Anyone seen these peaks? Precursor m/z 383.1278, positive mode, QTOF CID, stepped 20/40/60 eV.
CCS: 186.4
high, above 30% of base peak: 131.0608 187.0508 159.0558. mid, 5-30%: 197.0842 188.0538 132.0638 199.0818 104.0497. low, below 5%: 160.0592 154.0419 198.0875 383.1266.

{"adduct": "[M+H]+", "neutral_mass": "382.1197", "candidate_formulas": "C10H19F5N6O2S (-1.3 ppm), C20H19ClN4O2 (+2.3 ppm), C12H22F4N2O5S (+5.1 ppm); 148 CHNOPSFCl formulas within 10 ppm", "formula": "C20H19ClN4O2", "rdbe": "13", "groups": "amide; aniline nitrogen; benzene ring; piperazine; aryl chloride", "smiles": "O=C(Cn1c(=O)cnc2ccccc21)N1CCN(c2cccc(Cl)c2)CC1"}
